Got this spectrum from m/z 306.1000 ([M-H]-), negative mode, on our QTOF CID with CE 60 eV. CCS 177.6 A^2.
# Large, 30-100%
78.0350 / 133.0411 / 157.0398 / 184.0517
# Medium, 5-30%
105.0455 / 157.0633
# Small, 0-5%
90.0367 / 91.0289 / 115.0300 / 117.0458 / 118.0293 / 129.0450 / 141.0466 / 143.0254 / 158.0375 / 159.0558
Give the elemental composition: C16H13N5O2
Major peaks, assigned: 184.0517 C10H6N3O-; 118.0293 C7H4NO-; 105.0455 C6H5N2-; 91.0289 C5H3N2-; 78.0350 C5H4N-
What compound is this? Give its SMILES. NC(=O)c1ccn(-c2ccc(NC(=O)c3ccncc3)cc2)n1
